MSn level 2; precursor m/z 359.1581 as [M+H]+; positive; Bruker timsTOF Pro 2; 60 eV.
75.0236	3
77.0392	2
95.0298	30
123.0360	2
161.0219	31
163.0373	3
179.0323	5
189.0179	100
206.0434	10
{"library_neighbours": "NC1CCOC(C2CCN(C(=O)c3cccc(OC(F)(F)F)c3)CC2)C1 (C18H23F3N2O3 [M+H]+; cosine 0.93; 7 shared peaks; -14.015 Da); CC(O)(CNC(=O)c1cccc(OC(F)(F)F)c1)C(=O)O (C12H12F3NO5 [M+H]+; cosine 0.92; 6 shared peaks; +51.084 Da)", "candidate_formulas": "C17H21F3N2O3 (+1.1 ppm), C15H23F5N2S (+1.7 ppm), C13H28FN2O4PS (+4.7 ppm), C13H17F3N8O (+8.6 ppm), C12H19F5N6O (-9.0 ppm); 73 CHNOPSFCl formulas within 10 ppm", "formula": "C17H21F3N2O3", "fragments": "206.0434 C8H7F3NO2+, 161.0219 C7H4F3O+", "groups": "amide, alcohol, tertiary amine, benzene ring, pyrrolidine, trifluoromethyl", "smiles": "O=C(NC1CCCC1N1CCC(O)C1)c1cccc(OC(F)(F)F)c1"}
